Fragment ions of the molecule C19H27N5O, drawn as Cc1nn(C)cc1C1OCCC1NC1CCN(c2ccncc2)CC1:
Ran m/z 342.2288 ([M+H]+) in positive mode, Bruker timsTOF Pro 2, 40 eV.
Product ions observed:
Intense (over 30%)	107.060,133.077,149.071,161.108,342.229
Moderate (5 to 30%)	80.049,105.045,109.076,121.076,137.071,165.103,167.118,178.098,178.135,179.118,208.145,312.218
Faint (up to 5%)	120.068,159.092,164.118
CCS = 181.0
